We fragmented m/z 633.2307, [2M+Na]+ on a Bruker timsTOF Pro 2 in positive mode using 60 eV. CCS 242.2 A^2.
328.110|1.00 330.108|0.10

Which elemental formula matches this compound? C15H19N3O2S
